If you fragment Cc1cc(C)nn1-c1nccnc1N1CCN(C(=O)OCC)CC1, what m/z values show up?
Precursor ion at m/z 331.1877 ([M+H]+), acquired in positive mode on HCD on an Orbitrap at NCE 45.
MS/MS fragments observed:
strong (>30%): 175.0980 [C9H11N4+] 216.1246 [C11H14N5+] 285.1462 [C14H17N6O+]
medium (5-30%): 70.0651 [C4H8N+] 88.0393 [C3H6NO2+] 134.0713 [C7H8N3+] 148.0870 [C8H10N3+] 161.0823 [C8H9N4+] 202.1089 [C10H12N5+] 214.1091 [C11H12N5+] 244.1197 259.1670 [C13H19N6+] 331.1878 [C16H23N6O2+]
weak (<5%): 42.0339 [C2H4N+] 189.0772 [C9H9N4O+] 242.1404 [C13H16N5+]
